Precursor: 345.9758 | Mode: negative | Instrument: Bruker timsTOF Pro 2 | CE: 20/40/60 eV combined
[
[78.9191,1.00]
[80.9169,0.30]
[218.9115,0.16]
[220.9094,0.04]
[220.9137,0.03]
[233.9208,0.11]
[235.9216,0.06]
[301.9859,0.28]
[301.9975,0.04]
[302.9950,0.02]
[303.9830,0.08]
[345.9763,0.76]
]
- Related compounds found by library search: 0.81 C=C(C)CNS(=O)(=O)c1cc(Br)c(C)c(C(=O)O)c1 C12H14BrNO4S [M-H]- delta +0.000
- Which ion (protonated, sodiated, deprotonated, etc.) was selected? [M-H]-
- Neutral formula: C12H14BrNO4S
- Main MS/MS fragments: 301.9859 C11H13BrNO2S-; 218.9115 C6H4BrO2S-; 78.9191 Br-
- Which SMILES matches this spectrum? O=C(O)C1CCN(S(=O)(=O)c2ccccc2Br)CC1
